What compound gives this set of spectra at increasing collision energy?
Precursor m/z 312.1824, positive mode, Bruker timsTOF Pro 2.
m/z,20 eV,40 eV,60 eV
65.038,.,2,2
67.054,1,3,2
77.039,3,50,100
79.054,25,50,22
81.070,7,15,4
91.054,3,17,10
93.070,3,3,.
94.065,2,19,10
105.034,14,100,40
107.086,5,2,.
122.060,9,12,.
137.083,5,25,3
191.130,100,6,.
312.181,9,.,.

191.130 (C10H15N4+) dominates at low energy and 77.039 (C6H5+) at high energy.
ADDUCT: [M+H]+
FRAGMENTS: 191.130 C10H15N4+, 137.083 C6H9N4+, 122.060 C7H8NO+, 105.034 C7H5O+, 94.065 C6H8N+, 79.054 C6H7+, 77.039 C6H5+
FORMULA: C17H21N5O
SMILES: O=C(NC1(c2nnn(CC3CC3)n2)CCCC1)c1ccccc1
